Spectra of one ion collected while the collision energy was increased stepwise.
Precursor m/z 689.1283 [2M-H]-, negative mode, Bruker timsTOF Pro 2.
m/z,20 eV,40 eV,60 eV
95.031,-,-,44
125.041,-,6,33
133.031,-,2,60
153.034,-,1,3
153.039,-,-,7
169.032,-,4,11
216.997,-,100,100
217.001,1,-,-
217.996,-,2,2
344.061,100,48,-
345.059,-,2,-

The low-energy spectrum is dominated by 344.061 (C14H15FNO6S-), the high-energy spectrum by 216.997 (C8H6FO4S-).
{"fragments": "344.061 C14H15FNO6S-, 216.997 C8H6FO4S-, 125.041 C7H6FO-", "formula": "C14H16FNO6S", "smiles": "COC(=O)c1c(F)cccc1S(=O)(=O)N1CCCC1(C)C(=O)O"}
